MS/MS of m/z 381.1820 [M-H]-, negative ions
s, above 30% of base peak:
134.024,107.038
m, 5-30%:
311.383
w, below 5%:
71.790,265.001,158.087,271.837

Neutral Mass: 382.1893
Candidate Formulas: C22H26N2O4 (+0.1 ppm), C22H29ClF2O (+4.6 ppm), C17H32FO6P (-7.3 ppm), C14H27FN4O7 (+7.6 ppm), C11H26N8O7 (-8.3 ppm); 70 CHNOPSFCl formulas within 10 ppm
Formula: C22H26N2O4
Fragments: 134.024 C7H4NO2-, 107.038 C6H5NO-
Groups: amide; phenol; methoxy; benzene ring
Name: 2-[N-ethyl-1-(5-hydroxy-1,2,3,4-tetrahydronaphthalen-1-yl)formamido]-N-(2-methoxyphenyl)acetamide
Smiles: CCN(CC(=O)Nc1ccccc1OC)C(=O)C1CCCc2c(O)cccc21
Instrument: Bruker timsTOF Pro 2
Collision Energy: 60 eV
Ccs: 206.1
